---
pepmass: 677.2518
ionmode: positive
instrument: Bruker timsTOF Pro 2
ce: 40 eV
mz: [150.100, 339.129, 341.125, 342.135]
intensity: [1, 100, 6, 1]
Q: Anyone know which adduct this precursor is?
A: [2M+H]+
Q: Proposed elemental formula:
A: C15H19FN4O2S
Q: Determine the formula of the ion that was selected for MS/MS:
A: C30H39F2N8O4S2+
